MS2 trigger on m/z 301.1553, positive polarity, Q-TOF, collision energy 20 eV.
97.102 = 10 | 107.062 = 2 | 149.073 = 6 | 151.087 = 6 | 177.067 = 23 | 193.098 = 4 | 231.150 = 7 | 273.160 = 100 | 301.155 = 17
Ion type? [M+H-H2O]+. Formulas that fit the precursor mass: C17H22N2O4 (+2.0 ppm), C20H21F3 (-3.0 ppm), C15H27FN2S2 (-4.3 ppm); 33 CHNOPSFCl formulas within 10 ppm. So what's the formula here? C17H22N2O4. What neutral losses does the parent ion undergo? CO (carbon monoxide) to 273.160. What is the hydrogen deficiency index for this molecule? 8. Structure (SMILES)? CC(=O)Nc1ccc(NC(=O)CC2(C(=O)O)CCCCC2)cc1.
